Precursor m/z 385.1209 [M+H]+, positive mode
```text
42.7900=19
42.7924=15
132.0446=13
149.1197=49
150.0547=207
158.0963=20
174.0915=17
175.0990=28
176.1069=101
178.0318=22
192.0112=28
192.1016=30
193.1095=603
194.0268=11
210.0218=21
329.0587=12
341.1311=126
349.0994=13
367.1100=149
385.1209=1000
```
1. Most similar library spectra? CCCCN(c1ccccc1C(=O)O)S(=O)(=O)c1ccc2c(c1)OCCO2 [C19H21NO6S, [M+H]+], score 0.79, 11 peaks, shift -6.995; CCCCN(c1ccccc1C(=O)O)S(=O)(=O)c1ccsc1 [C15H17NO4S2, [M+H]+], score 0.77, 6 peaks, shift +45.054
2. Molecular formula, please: C20H20N2O4S
3. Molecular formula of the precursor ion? C20H21N2O4S+
4. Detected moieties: carboxylic acid, aniline nitrogen, sulfonamide, benzene ring, pyridine
5. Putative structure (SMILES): CCCCN(c1ccccc1C(=O)O)S(=O)(=O)c1cccc2cccnc12
6. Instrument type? Orbitrap ID-X
7. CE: NCE 20%
